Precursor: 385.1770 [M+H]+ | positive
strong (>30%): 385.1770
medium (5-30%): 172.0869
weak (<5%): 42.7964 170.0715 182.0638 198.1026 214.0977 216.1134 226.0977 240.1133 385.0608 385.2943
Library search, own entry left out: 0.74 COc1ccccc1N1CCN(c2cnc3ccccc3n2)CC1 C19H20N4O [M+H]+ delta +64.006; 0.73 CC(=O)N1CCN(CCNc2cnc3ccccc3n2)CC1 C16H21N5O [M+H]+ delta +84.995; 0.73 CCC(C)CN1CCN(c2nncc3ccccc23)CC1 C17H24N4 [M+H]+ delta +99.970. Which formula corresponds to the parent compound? C22H20N6O. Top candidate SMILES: O=c1cc(N2CCN(c3cnc4ccccc4n3)CC2)c(-c2ccccc2)n[nH]1. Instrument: Orbitrap ID-X. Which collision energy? NCE 20%.
